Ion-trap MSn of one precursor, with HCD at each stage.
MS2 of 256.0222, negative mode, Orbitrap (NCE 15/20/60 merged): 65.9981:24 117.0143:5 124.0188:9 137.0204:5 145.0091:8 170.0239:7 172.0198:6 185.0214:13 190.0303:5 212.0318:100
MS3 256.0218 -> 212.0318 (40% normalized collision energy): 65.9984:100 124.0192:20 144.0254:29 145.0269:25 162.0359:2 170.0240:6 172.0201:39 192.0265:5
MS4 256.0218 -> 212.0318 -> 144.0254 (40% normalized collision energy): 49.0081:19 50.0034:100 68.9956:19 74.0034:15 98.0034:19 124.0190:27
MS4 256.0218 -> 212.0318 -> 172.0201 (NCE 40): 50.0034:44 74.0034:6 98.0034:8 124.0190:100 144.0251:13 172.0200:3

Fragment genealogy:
C11H5F3NO3- -(CO2)-> C10H5F3NO- -(F2H2)-> C10H3FNO-
1. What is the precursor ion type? [M-H]-
2. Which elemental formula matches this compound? C11H6F3NO3
3. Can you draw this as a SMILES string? FC(F)(F)c1ccccc1-c1oncc1C(=O)O
4. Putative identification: 5-[2-(trifluoromethyl)phenyl]-1,2-oxazole-4-carboxylic acid
